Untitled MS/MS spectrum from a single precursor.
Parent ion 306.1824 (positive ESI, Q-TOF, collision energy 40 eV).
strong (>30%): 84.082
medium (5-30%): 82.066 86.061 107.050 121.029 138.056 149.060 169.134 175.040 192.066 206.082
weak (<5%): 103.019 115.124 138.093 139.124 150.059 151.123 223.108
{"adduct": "[M+H]+", "neutral_mass": "305.1739", "precursor_ion": "C16H24N3O3+", "fragments": "169.134 C9H17N2O+, 149.060 C9H9O2+, 138.056 C7H8NO2+, 86.061 C4H8NO+, 84.082 C5H10N+", "diagnostic_ions": "84.082 = tetrahydropyridinium (piperidine type)", "formula": "C16H23N3O3", "rdbe": "7", "groups": "amide; secondary amine; benzene ring; piperidine", "smiles": "C1(N(C)C(=O)CCOc2ccc(C(N)=O)cc2)CCNCC1"}
